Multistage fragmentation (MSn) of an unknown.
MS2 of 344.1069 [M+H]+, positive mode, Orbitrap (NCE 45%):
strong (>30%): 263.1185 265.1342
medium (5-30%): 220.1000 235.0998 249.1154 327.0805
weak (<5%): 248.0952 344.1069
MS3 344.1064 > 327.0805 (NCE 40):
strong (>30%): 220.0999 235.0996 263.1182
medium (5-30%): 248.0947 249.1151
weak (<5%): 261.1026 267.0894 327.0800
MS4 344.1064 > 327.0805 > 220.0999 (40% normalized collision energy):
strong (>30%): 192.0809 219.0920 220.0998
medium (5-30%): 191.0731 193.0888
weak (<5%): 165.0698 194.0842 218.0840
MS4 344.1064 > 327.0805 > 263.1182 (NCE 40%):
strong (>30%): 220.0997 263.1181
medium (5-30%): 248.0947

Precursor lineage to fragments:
C17H18N3O3S+ -(H3N)-> C17H15N2O3S+ -(C2H3O3S)-> C15H12N2+
C17H18N3O3S+ -(H3N)-> C17H15N2O3S+ -(O2S)-> C17H15N2O+
Elemental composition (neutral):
C17H17N3O3S
Structure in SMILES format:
COc1ccc2c(-c3ccc(CNS(N)(=O)=O)cc3)ccnc2c1
What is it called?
Enpp-1-IN-1
